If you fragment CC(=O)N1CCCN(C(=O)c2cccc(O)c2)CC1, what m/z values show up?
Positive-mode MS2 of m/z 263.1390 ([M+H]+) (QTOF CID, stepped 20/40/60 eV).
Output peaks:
263.140: 15
221.129: 16
121.029: 100
93.034: 37
65.039: 6
